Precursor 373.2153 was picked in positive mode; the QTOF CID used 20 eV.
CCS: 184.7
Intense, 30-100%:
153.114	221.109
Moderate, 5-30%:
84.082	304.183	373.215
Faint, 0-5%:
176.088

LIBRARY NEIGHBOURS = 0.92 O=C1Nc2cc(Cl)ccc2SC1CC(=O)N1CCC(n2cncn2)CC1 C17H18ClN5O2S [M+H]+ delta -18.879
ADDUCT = [M+H]+
FORMULA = C19H25FN6O
FRAGMENTS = 304.183 C17H23FN3O+, 221.109 C12H14FN2O+, 153.114 C7H13N4+, 84.082 C5H10N+
GROUPS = aniline nitrogen, urea, benzene ring, pyrrolidine, aryl fluoride
SMILES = O=C(NCC1CCN(c2ccc(F)cc2)C1)N1CCCC1Cn1cncn1
